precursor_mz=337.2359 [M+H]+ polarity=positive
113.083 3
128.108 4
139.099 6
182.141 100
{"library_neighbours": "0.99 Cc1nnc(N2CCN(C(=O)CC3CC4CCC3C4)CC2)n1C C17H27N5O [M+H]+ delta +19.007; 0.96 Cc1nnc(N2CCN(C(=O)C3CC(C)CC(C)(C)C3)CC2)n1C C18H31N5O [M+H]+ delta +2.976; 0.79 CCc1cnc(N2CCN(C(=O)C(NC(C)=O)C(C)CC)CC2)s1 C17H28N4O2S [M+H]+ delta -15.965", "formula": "C16H28N6O2", "smiles": "Cc1nnc(N2CCN(C(=O)C(C)NC(=O)C(C)(C)C)CC2)n1C", "instrument": "Bruker timsTOF Pro 2", "collision_energy": "40 eV"}
